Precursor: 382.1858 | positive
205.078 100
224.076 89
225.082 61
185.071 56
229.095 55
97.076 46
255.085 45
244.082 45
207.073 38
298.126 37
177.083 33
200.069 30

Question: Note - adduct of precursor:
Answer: [M+H]+
Question: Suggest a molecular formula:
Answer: C18H22F3N5O
Question: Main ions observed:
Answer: 229.095 C11H12F3N2+; 205.078 C11H10FN2O+; 185.071 C11H9N2O+
Question: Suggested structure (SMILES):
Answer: CC(C)(C)n1cc(CN2CCNC(=O)C2c2ccccc2C(F)(F)F)nn1
Question: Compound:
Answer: 4-[(1-tert-butyl-1H-1,2,3-triazol-4-yl)methyl]-3-[2-(trifluoromethyl)phenyl]piperazin-2-one
Question: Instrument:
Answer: Bruker timsTOF Pro 2
Question: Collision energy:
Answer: 40 eV
Question: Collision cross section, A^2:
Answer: 186.8
